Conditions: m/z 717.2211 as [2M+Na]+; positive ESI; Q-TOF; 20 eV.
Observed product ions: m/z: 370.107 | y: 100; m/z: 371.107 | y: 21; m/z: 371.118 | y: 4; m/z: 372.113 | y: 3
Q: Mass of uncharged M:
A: 347.1169
Q: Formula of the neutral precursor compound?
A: C18H18FNO5
